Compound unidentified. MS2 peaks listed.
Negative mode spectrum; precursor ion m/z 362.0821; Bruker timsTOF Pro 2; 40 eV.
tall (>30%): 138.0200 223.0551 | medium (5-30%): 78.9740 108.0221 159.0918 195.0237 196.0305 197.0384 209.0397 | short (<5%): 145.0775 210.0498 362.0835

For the [M-H]- case the neutral comes to 362.0821 + 1.0073 = 363.0894 Da.
Taking C16H17N3O5S from the 110 candidates at 10 ppm (+1.3 ppm error, RDBE 10).
Formulas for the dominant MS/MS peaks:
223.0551 C10H11N2O2S-, loss of C6H5NO3
209.0397 C9H9N2O2S-, loss of C7H7NO3
197.0384 C8H9N2O2S-, loss of C8H7NO3
195.0237 C8H7N2O2S-, loss of C8H9NO3
138.0200 C6H4NO3-, loss of C10H12N2O2S
Substructures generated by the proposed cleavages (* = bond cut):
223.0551 *CCN1CCc2cc(S(N)(=O)=O)ccc21
209.0397 *CN1CCc2cc(S(N)(=O)=O)ccc21
197.0384 *N1CCc2cc(S(N)(=O)=O)ccc21
195.0237 *N1CCc2cc(S(N)(=O)=O)ccc21
Compound: NS(=O)(=O)c1ccc2c(c1)CCN2CCOc1ccccc1[N+](=O)[O-]; Formula: C16H17N3O5S
